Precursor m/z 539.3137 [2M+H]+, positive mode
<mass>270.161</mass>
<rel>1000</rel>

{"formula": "C16H19N3O", "precursor_ion": "C32H39N6O2+", "fragments": "270.161 C16H20N3O+", "rdbe": "9", "instrument": "Bruker timsTOF Pro 2", "collision_energy": "20 eV", "ccs": "224.8"}
